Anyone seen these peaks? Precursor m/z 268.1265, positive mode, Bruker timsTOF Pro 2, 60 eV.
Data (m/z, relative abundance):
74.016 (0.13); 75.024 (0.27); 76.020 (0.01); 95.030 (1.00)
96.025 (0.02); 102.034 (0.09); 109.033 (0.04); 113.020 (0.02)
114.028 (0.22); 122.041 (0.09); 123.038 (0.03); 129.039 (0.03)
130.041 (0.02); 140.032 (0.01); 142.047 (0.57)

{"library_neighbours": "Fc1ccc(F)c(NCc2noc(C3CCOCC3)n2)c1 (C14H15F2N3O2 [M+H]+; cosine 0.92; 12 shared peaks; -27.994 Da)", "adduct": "[M+H]+", "candidate_formulas": "C10H16F3N3O2 (-0.9 ppm), C13H15F2N3O (+3.4 ppm), C10H22ClN3OS (+7.5 ppm); 14 CHNOPSFCl formulas within 10 ppm", "formula": "C13H15F2N3O", "fragments": "142.047 C7H6F2N+; 129.039 C6H5F2N+; 114.028 C6H4F2+; 102.034 C7H4N+", "smiles": "CCN(CCC#N)C(=O)CNc1cc(F)ccc1F"}
